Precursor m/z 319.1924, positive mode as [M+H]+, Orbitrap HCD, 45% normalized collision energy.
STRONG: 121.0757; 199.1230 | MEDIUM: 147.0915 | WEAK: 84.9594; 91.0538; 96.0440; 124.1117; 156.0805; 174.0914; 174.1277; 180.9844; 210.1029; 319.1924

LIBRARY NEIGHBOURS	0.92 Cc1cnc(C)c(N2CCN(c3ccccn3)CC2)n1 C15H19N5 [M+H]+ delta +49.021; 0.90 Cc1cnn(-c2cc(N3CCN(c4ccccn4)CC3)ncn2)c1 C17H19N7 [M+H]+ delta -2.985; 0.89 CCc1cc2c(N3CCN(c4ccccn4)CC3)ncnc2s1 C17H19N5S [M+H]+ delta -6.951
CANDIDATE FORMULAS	C20H22N4 (+2.1 ppm), C9H25ClF2N8 (-2.4 ppm), C12H23F5N4 (+2.6 ppm), C16H27FO5 (+2.7 ppm); 10 CHNOPSFCl formulas within 5 ppm
FORMULA	C20H22N4
SMILES	Cc1ccc2cc(C)c(N3CCN(c4ccccn4)CC3)nc2c1
